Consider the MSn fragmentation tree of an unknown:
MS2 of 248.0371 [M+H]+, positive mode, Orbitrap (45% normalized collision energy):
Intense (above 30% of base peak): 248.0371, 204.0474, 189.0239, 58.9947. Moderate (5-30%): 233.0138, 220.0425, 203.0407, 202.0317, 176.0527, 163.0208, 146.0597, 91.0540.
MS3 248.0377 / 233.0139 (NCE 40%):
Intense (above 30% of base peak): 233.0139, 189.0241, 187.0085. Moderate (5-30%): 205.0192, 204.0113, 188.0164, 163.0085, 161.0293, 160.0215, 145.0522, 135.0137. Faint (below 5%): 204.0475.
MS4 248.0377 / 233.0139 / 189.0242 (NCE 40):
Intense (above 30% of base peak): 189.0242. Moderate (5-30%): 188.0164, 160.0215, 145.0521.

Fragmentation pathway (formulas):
C12H10NO3S+, minus CH3 gives C11H7NO3S+, minus CO2 gives C10H7NOS+
Formula: C12H9NO3S
Smiles: O=C(O)c1cnc(-c2ccc3c(c2)CCO3)s1
